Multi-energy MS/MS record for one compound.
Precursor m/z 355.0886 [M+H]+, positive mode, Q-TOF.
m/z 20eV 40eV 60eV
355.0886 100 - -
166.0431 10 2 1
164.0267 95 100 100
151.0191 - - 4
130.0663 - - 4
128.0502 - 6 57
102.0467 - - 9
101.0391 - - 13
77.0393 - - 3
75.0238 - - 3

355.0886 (C16H20ClN2O3S+) dominates at low energy and 164.0267 (C9H7ClN+) at high energy.
- Annotated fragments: 164.0267 C9H7ClN+, 128.0502 C9H6N+, 101.0391 C8H5+
- Formula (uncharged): C16H19ClN2O3S
- Which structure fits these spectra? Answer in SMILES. CS(=O)(=O)CC1CCN(C(=O)Cn2ccc3ccc(Cl)cc32)C1
